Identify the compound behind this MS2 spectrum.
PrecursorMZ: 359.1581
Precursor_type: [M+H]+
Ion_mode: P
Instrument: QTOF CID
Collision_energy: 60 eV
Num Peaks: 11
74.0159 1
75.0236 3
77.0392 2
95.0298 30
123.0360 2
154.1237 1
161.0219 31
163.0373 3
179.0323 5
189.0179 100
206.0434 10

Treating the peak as [M+H]+ leaves a neutral of 359.1581 - 1.0073 = 358.1508 Da.
formula_candidates=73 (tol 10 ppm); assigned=C17H21F3N2O3; error=+1.1 ppm; rdbe=7
So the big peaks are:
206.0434 C8H7F3NO2+, loss of C9H15NO
161.0219 C7H4F3O+, loss of C10H18N2O2
Fragmentation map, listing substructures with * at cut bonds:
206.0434 *NC(=O)c1cccc(OC(F)(F)F)c1
161.0219 *c1cccc(OC(F)(F)F)c1
Assigned: N-[(1R,2S)-2-(3-hydroxypyrrolidin-1-yl)cyclopentyl]-3-(trifluoromethoxy)benzamide / C17H21F3N2O3 / O=C(NC1CCCC1N1CCC(O)C1)c1cccc(OC(F)(F)F)c1
Alternative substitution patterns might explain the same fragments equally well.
